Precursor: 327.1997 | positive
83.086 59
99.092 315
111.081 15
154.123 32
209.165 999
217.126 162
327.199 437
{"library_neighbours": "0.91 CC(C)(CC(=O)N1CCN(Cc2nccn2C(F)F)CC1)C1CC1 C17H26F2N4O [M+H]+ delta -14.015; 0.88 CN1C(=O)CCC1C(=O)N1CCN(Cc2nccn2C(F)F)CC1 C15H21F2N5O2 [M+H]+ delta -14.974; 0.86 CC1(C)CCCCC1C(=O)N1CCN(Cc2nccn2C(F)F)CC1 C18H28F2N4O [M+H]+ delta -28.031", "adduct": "[M+H]+", "neutral_mass": "326.1918", "formula": "C16H24F2N4O", "precursor_ion": "C16H25F2N4O+", "fragments": "217.126 C9H15F2N4+, 209.165 C12H21N2O+, 154.123 C9H16NO+, 99.092 C5H11N2+, 83.086 C6H11+", "smiles": "CC1(C)CC(C(=O)N2CCN(Cc3nccn3C(F)F)CC2)C1", "instrument": "Bruker timsTOF Pro 2", "collision_energy": "stepped 20/40/60 eV", "ccs": "177.6"}
